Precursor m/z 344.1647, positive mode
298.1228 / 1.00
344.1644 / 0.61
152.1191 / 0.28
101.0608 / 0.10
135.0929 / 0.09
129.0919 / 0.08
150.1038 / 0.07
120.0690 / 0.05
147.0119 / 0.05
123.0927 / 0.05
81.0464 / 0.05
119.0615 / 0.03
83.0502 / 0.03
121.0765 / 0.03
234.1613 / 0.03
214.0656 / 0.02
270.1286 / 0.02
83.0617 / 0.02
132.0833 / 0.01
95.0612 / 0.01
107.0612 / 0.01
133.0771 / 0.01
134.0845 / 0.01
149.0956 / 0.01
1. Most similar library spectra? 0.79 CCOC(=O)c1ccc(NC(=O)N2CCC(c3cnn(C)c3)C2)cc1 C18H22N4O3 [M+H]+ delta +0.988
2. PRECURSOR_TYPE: [M+H]+
3. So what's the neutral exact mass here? 343.1566
4. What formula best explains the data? C15H25N3O4S
5. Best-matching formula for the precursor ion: C15H26N3O4S+
6. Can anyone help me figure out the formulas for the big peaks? 298.1228 C13H20N3O3S+, 152.1191 C8H14N3+, 101.0608 C5H9O2+
7. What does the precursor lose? C2H6O (ethanol) to 298.1228
8. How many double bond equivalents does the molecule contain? 5
9. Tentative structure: CCOC(=O)CCCCS(=O)(=O)N1CCCC(c2ccn[nH]2)C1
10. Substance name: ethyl 5-{[3-(1H-pyrazol-5-yl)piperidin-1-yl]sulfonyl}pentanoate
11. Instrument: Bruker timsTOF Pro 2
12. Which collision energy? 20/40/60 eV combined
13. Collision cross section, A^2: 177.1
